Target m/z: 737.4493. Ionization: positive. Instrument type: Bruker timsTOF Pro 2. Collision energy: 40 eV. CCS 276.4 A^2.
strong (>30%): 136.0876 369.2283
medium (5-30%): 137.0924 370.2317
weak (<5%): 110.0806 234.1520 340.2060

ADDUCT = [2M+H]+
NEUTRAL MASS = 368.2212
FRAGMENTS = 369.2283 C21H29N4O2+; 136.0876 C7H10N3+
FORMULA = C21H28N4O2
SMILES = COc1ccccc1CC1CCN(C(=O)C2NCCc3c2cnn3C)CC1
